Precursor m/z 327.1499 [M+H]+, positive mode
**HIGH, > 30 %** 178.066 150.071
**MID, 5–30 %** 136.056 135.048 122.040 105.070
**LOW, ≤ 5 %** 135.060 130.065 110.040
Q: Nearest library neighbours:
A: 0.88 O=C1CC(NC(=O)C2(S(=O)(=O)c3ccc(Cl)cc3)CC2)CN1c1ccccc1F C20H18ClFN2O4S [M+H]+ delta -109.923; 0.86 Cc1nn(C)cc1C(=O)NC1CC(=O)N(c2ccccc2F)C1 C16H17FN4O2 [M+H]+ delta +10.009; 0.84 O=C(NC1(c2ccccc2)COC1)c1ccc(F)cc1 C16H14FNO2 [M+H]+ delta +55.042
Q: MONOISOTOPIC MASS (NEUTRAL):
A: 326.1431
Q: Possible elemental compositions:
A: C12H27N2O4PS (-0.9 ppm), C19H19FN2O2 (-1.3 ppm), C14H19F5N2O (+2.7 ppm), C16H20F2N2O3 (-4.8 ppm); 24 CHNOPSFCl formulas within 5 ppm
Q: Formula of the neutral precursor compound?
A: C19H19FN2O2
Q: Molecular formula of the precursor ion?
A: C19H20FN2O2+
Q: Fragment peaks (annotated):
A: 178.066 C10H9FNO+; 150.071 C9H9FN+; 122.040 C7H5FN+
Q: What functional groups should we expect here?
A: amide; lactam; benzene ring; aryl fluoride
Q: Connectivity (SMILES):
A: O=C(CCc1ccccc1)NC1CC(=O)N(c2ccc(F)cc2)C1
Q: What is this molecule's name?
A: N-[1-(4-fluorophenyl)-5-oxopyrrolidin-3-yl]-3-phenylpropanamide
Q: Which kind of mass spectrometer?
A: Orbitrap ID-X
Q: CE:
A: 60% (normalized)
